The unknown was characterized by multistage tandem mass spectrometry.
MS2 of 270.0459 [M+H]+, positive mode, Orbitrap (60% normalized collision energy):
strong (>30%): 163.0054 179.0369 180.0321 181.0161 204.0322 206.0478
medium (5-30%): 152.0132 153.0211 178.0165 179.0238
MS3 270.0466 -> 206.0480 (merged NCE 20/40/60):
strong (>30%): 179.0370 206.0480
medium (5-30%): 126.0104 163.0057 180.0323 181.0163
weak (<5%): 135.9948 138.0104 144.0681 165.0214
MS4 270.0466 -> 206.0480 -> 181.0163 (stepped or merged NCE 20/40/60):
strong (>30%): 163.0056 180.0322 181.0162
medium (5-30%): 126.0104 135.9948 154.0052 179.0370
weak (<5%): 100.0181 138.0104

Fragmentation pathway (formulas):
C11H13ClN3OS+ -(CH4OS)-> C10H9ClN3+
What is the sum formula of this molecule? C11H12ClN3OS
Resolved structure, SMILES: C[S+]([O-])CCNc1ccc2cc(Cl)cnc2n1
